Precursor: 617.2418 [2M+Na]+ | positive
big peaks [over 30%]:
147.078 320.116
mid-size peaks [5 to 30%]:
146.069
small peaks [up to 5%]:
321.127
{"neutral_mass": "297.1259", "formula": "C12H19N5O2S", "fragments": "146.069 C6H9N3Na+", "groups": "sulfonamide; pyrazole", "smiles": "Cc1nn(C)c(C)c1S(=O)(=O)Nc1ccn(C(C)C)n1", "instrument": "Bruker timsTOF Pro 2", "collision_energy": "60 eV", "ccs": "238.1"}
